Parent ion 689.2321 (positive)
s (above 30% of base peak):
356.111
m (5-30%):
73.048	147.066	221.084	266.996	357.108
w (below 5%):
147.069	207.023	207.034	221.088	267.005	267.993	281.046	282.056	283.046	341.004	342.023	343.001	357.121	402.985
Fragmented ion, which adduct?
[2M+Na]+
Monoisotopic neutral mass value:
333.1212
Molecular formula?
C17H19NO6
Give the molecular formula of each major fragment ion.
356.111 C17H19NNaO6+
Proposed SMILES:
c1(CC(=O)NC(C)(C)C(=O)OC)cc(=O)oc2cc(OC)ccc12
MS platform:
Bruker timsTOF Pro 2
CE:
60 eV
Collision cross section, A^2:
242.7
